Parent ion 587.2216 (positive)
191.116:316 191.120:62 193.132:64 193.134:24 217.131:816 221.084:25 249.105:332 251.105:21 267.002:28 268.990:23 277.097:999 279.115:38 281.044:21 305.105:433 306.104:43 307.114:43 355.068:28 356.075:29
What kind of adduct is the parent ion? [2M+Na]+. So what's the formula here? C12H18N4O2S. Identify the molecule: N-propyl-1-(1,2,3-thiadiazole-5-carbonyl)piperidine-3-carboxamide. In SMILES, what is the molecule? CCCNC(=O)C1CCCN(C(=O)c2cnns2)C1. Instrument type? Bruker timsTOF Pro 2. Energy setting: 40 eV. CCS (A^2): 234.8.
